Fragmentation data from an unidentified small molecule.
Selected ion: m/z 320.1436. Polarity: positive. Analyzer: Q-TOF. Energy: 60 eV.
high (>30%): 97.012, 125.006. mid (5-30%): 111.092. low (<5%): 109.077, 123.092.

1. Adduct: [M+H]+
2. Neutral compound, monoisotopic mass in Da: 319.1354
3. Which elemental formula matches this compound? C16H21N3O2S
4. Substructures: amide; thiophene; pyrazole
5. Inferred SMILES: Cc1cscc1C(=O)NC1CCOC1c1c(C)nn(C)c1C
